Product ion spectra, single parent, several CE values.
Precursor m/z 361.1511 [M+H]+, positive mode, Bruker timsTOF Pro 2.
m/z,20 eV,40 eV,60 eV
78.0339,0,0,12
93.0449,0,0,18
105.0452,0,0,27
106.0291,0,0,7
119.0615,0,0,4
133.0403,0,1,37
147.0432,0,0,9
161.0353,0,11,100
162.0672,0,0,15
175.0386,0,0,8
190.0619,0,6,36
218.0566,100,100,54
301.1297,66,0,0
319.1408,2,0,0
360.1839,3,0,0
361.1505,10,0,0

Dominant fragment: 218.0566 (C10H8N3O3+) at low energy, 161.0353 (C8H5N2O2+) at high energy.
{"fragments": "301.1297 C15H17N4O3+, 218.0566 C10H8N3O3+, 190.0619 C9H8N3O2+, 162.0672 C8H8N3O+, 161.0353 C8H5N2O2+, 78.0339 C5H4N+", "formula": "C17H20N4O5", "name": "1-{1,3-dimethyl-2,4-dioxo-1H,2H,3H,4H-pyrido[2,3-d]pyrimidine-6-carbonyl}piperidin-4-yl acetate", "smiles": "c1c(C(=O)N2CCC(OC(C)=O)CC2)cnc2c1c(=O)n(C)c(=O)n2C"}
